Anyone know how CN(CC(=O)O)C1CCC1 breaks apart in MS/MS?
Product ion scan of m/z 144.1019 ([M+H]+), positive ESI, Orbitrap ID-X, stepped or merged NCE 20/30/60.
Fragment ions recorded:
44.049 13% / 53.038 5% / 55.054 100% / 74.060 11% / 90.055 28%
98.096 6% / 102.055 35% / 144.102 40%
